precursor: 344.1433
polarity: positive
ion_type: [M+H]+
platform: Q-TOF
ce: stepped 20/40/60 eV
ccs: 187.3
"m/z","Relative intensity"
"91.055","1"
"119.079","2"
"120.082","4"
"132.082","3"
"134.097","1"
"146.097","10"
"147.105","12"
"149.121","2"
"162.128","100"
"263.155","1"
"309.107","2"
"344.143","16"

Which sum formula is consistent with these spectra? C18H21N3O2S. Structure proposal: CC(C)c1cccc(N(C)CC2=Nc3ccccc3S(=O)(=O)N2)c1.
